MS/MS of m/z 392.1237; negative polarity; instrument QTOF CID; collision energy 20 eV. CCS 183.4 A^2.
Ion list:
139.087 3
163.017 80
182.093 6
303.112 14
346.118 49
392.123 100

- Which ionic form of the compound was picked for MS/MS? [M+HCOO]-
- Deduce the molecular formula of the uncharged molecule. C15H17F4N3O2
- Putative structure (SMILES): NC(=O)NCC1CCCCN1C(=O)c1ccc(F)c(C(F)(F)F)c1
